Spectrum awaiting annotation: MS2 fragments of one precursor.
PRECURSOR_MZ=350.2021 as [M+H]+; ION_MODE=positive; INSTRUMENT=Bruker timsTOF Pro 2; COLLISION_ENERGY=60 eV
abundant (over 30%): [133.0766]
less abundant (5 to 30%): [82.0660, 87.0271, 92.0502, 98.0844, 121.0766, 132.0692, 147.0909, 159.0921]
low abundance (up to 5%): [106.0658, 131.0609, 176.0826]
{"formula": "C17H27N5OS", "smiles": "CN1CCN(c2ncccc2CNC(=O)N(C)C2CCSC2)CC1"}
